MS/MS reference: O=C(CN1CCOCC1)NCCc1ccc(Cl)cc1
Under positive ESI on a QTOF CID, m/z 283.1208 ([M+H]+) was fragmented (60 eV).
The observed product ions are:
pic 70.0655 intensité 18 [C4H8N+], pic 72.0812 intensité 9 [C4H10N+], pic 100.0761 intensité 100 [C5H10NO+]
Ion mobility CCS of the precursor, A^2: 161.7
